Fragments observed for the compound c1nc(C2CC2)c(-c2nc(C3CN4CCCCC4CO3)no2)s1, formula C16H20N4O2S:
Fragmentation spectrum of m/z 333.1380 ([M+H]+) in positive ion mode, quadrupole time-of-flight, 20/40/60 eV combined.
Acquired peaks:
82.0663/3% | 97.0116/7% | 110.0974/34% | 112.1131/6% | 124.0225/6% | 140.1079/43% | 165.1035/5% | 333.1400/100%
CCS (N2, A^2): 187.1
